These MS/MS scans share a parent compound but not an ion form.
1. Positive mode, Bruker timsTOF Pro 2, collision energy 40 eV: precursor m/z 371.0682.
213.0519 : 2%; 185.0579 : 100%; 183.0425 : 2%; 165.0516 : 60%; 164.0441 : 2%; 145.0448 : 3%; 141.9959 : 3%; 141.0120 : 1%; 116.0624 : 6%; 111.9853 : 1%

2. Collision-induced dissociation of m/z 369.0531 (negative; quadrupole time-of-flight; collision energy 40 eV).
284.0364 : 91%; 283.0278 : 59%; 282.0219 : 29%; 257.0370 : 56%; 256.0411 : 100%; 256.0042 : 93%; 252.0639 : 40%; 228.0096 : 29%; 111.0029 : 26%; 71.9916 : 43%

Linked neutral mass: 370.0609 from 371.0682 as [M+H]+, 370.0604 from 369.0531 as [M-H]-
FORMULA: C16H13F3N2O3S
FRAGMENTS: from the [M+H]+ precursor, 185.0579 C10H8F3+, 145.0448 C10H6F+, 116.0624 C9H8+
SMILES: O=C(O)c1csc(CNC(=O)C2(c3cccc(C(F)(F)F)c3)CC2)n1
